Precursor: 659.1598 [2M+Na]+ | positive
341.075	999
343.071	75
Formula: C13H16F2N2O3S
Instrument: Bruker timsTOF Pro 2
Collision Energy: 40 eV
Ccs: 233.1
